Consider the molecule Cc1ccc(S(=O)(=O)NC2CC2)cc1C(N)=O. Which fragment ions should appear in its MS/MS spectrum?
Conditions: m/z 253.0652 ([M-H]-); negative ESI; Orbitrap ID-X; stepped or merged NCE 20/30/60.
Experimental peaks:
Product m/z | rel_int | annotation
:-: | :-: | :-:
41.9980 | 100 | CNO-
63.9618 | 52 | O2S-
120.0123 | 14 | C3H6NO2S-
134.0607 | 33 | C8H8NO-
155.0167 | 17 | C7H7O2S-
198.0220 | 71 | C8H8NO3S-
210.0589 | 19 | C10H12NO2S-
253.0639 | 73 | C11H13N2O3S-
